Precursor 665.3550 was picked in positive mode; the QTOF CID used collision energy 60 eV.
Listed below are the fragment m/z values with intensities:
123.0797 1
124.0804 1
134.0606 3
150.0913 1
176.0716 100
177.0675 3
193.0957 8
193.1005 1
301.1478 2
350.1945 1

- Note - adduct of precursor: [2M+H]+
- What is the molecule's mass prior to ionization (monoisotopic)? 332.1736
- Which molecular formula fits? C18H24N2O4
- Suggested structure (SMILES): CC(=O)Nc1cccc(C(=O)NC2(CC(=O)O)CCCCC2)c1C
- Putative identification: 2-[1-(3-acetamido-2-methylbenzamido)cyclohexyl]acetic acid
